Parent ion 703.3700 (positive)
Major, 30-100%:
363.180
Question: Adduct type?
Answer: [2M+Na]+
Question: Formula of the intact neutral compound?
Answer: C19H24N4O2
Question: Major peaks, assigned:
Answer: 363.180 C19H24N4NaO2+
Question: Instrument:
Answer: Bruker timsTOF Pro 2
Question: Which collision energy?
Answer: 20 eV
Question: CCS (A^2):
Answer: 269.9
